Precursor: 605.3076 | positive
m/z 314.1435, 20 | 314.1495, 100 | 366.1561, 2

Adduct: [2M+Na]+
Formula: C15H21N3O3
Rdbe: 7
Instrument: Bruker timsTOF Pro 2
Collision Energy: 20 eV
Ccs: 241.5
